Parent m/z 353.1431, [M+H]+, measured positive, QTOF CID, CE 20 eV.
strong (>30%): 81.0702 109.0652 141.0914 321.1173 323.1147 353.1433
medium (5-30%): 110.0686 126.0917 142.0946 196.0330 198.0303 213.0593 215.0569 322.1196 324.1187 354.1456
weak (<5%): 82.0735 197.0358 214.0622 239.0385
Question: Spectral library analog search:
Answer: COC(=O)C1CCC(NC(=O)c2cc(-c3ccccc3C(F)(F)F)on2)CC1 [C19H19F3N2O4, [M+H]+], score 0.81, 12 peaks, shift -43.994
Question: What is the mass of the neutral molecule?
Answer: 352.1354
Question: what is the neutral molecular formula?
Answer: C18H22ClFN2O2
Question: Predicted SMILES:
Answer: COC1CCCC(C(=O)NCCc2c[nH]c3cc(F)c(Cl)cc23)C1
